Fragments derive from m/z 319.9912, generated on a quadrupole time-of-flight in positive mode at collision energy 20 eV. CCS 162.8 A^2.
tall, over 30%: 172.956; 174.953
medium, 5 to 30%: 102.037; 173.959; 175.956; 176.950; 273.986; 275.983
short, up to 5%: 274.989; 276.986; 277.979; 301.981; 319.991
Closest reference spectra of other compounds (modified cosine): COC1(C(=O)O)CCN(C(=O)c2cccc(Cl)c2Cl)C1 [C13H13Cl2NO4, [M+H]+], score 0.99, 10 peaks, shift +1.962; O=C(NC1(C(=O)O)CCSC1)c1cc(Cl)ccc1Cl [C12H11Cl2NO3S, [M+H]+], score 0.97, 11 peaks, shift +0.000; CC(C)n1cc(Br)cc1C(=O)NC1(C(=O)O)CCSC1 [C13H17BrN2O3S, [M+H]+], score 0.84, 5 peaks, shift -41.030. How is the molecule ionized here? [M+H]+. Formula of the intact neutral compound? C12H11Cl2NO3S. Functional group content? carboxylic acid; amide; thioether; benzene ring; aryl chloride. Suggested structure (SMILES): O=C(NC1(C(=O)O)CCSC1)c1cccc(Cl)c1Cl.
